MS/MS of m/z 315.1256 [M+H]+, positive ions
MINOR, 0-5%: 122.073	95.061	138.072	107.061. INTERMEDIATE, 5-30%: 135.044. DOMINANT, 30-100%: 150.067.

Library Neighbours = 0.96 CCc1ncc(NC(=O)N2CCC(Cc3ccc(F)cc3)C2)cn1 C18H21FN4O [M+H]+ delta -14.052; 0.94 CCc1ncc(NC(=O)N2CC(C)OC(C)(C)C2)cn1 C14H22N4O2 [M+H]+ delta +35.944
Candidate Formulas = C16H15FN4O2 (+1.3 ppm), C10H21Cl2FN6 (-1.8 ppm), C19H14N4O (+5.0 ppm), C8H20ClFN8S (-6.7 ppm), C11H21F2N2O4P (-7.6 ppm); 47 CHNOPSFCl formulas within 10 ppm
Formula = C16H15FN4O2
Smiles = CCc1ncc(NC(=O)C(=O)N2CCc3cccc(F)c32)cn1
Instrument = Bruker timsTOF Pro 2
Collision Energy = 40 eV
Ccs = 177.6
